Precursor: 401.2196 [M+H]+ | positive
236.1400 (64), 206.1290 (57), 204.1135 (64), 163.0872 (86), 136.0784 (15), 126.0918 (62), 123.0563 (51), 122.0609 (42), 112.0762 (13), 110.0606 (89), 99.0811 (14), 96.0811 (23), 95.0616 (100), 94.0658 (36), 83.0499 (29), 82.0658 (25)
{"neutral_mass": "400.2111", "candidate_formulas": "C17H35F2N2O2PS (-0.4 ppm), C17H36O8S (-1.9 ppm), C11H26F6N8O (-2.6 ppm), C21H28N4O4 (+3.2 ppm), C19H28N8S (-8.6 ppm); 80 CHNOPSFCl formulas within 10 ppm", "formula": "C21H28N4O4", "fragments": "163.0872 C9H11N2O+; 110.0606 C6H8NO+; 95.0616 C5H7N2+", "smiles": "c1(C2CC2)noc(C2(OC)CCN(CCC(=O)Nc3ccc(OC)cc3)CC2)n1", "instrument": "Bruker timsTOF Pro 2", "collision_energy": "60 eV", "ccs": "210.1"}
